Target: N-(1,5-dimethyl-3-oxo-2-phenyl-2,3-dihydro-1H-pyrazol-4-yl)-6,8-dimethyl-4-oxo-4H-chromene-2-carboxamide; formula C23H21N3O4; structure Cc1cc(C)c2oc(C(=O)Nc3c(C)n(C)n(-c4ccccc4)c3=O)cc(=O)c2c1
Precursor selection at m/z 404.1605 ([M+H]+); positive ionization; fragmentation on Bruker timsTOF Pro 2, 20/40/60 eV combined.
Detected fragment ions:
117.071 54 C9H9+
128.063 8 C10H8+
129.071 16 C10H9+
145.066 27 C10H9O+
173.061 10 C11H9O2+
201.056 25 C12H9O3+
386.151 29 C23H20N3O3+
404.161 100 C23H22N3O4+
Collision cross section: 202.0
